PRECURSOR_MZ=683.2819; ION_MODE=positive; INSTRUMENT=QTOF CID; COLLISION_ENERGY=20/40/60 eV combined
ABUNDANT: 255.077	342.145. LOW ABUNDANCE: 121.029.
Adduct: [2M+H]+
Formula: C18H19N3O4
Smiles: Cn1c(C(=O)Nc2ccc(C(=O)N3CCOCC3)cc2)cccc1=O
